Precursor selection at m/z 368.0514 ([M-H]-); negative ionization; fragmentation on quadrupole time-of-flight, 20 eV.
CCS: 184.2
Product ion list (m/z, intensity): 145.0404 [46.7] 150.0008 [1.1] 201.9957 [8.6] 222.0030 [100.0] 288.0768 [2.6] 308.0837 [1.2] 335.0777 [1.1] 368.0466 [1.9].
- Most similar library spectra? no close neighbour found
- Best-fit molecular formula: C18H12FN3O3S
- Annotated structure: c1ccccc1-c1nnc(SC2CC(=O)N(c3ccccc3F)C2=O)o1
